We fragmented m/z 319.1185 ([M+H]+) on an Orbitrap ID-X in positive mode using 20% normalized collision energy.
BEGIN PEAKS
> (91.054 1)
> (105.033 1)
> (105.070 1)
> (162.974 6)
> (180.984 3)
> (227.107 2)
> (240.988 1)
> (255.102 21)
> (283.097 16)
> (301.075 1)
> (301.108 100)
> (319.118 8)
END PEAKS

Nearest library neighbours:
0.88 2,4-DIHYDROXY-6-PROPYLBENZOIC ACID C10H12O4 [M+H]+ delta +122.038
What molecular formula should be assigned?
C17H18O6
Precursor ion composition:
C17H19O6+
What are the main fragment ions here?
301.108 C17H17O5+; 283.097 C17H15O4+; 255.102 C16H15O3+
Chemical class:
Pyrans / Pyranones and derivatives
Functional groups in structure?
alcohol; benzene ring
Structure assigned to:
Agarotetrol
In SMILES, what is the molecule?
O=c1cc(CCc2ccccc2)oc2c1C(O)C(O)C(O)C2O
List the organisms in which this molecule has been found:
Aquilaria sinensis, Aquilaria malaccensis
